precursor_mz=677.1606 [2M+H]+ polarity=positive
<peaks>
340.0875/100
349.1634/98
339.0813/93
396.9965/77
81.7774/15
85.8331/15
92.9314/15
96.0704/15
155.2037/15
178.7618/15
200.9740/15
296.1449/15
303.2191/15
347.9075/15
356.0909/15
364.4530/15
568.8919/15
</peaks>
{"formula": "C15H18N2O3S2", "smiles": "NS(=O)(=O)C1CCCN(C(=O)Cc2csc3ccccc23)C1", "instrument": "Bruker timsTOF Pro 2", "collision_energy": "40 eV", "ccs": "235.4"}
